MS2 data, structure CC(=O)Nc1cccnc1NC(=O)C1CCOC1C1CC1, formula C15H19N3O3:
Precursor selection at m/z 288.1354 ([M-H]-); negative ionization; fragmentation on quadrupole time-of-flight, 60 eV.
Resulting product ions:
81.046 (3); 107.026 (3); 108.058 (100) = C5H6N3-; 131.048 (2); 132.057 (5) = C7H6N3-; 134.036 (12) = C6H4N3O-; 157.065 (3); 158.072 (5) = C9H8N3-; 182.073 (5) = C11H8N3-
Collision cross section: 169.9
